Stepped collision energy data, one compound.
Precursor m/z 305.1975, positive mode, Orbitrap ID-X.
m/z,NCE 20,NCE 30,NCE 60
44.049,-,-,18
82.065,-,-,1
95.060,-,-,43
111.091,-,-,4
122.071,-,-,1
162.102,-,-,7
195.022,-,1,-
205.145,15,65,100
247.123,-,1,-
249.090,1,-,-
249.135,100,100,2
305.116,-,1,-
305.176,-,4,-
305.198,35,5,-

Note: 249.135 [C12H17N4O2+] is the top peak at low CE, replaced by 205.145 [C11H17N4+] once the energy is high.
{"adduct": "[M+H]+", "fragments": "249.135 C12H17N4O2+; 205.145 C11H17N4+; 95.060 C5H7N2+; 44.049 C2H6N+", "formula": "C16H24N4O2", "smiles": "Cc1cc(N2CC3CN(C(=O)OC(C)(C)C)CC3C2)ncn1"}
